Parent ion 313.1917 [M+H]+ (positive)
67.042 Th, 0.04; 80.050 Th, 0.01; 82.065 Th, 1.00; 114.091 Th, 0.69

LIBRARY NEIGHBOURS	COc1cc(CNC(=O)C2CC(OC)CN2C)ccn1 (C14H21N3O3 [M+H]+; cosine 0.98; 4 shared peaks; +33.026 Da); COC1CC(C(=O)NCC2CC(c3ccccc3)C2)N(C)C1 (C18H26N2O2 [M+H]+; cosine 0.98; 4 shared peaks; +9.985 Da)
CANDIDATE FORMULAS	C12H24N8S (-0.1 ppm), C14H27F3N2S (-0.9 ppm), C10H26FN6O2P (+1.7 ppm), C19H24N2O2 (+2.1 ppm), C17H23F3N2 (+9.9 ppm); 26 CHNOPSFCl formulas within 10 ppm
FORMULA	C19H24N2O2
FRAGMENTS	114.091 C6H12NO+; 82.065 C5H8N+; 67.042 C4H5N+
GROUPS	amide, methoxy, tertiary amine, benzene ring, pyrrolidine
SMILES	N1(C)CC(OC)CC1C(=O)NCCc1ccc2ccccc2c1
NAME	(2S,4S)-4-methoxy-1-methyl-N-[2-(naphthalen-2-yl)ethyl]pyrrolidine-2-carboxamide
INSTRUMENT	Bruker timsTOF Pro 2
COLLISION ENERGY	40 eV
CCS	172.5
